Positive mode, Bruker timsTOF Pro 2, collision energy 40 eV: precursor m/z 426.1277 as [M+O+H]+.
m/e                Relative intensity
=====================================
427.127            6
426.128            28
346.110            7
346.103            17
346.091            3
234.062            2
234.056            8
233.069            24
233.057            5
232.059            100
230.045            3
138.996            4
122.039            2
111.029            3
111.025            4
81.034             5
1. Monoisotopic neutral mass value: 409.1260
2. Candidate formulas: C22H20FN3O2S (-1.3 ppm), C22H17F2N3O3 (+4.2 ppm), C12H21F2N9OS2 (-5.7 ppm); 172 CHNOPSFCl formulas within 10 ppm
3. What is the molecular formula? C22H20FN3O2S
4. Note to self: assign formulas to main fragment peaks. 232.059 C13H11FNS+; 81.034 C5H5O+
5. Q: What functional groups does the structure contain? urea, benzene ring, furan, thiazole, aryl fluoride, alkyne
6. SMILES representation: C#CCN(Cc1ccco1)C(=O)NC1CCCc2nc(-c3ccc(F)cc3)sc21
7. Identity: 3-[2-(4-fluorophenyl)-4,5,6,7-tetrahydro-1,3-benzothiazol-7-yl]-1-[(furan-2-yl)methyl]-1-(prop-2-yn-1-yl)urea
